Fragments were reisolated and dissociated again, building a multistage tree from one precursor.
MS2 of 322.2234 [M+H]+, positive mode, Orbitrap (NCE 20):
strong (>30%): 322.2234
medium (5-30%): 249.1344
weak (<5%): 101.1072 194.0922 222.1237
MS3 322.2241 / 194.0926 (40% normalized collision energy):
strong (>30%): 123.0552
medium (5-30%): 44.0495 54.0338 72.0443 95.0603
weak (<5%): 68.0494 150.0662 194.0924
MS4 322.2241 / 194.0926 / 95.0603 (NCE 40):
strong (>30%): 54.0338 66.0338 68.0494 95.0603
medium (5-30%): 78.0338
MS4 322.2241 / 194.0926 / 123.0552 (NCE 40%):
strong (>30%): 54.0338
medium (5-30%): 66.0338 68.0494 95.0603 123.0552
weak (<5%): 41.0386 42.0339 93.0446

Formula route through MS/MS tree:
C16H28N5O2+, minus C7H16N2 gives C9H12N3O2+, minus C4H5NO2 gives C5H7N2+
C16H28N5O2+, minus C7H16N2 gives C9H12N3O2+, minus C3H5NO gives C6H7N2O+
What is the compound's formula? C16H27N5O2. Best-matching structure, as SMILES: Cc1cc(C(=O)N2CCN(C)CC2)nn1CC(=O)NCC(C)C.
